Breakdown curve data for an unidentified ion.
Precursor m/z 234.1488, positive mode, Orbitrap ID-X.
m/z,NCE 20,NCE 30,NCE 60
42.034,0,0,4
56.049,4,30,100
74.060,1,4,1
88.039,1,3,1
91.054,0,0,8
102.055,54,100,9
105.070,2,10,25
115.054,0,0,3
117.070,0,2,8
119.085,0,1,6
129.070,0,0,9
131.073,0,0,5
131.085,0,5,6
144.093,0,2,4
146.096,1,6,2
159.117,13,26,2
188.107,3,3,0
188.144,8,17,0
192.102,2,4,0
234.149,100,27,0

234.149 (C14H20NO2+) dominates at low energy and 56.049 (C3H6N+) at high energy.
1. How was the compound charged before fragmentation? [M+H]+
2. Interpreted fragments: 188.144 C13H18N+, 159.117 C12H15+, 105.070 C8H9+, 102.055 C4H8NO2+, 56.049 C3H6N+
3. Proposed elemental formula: C14H19NO2
4. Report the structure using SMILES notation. Cc1ccccc1C1CC(C)N(CC(=O)O)C1
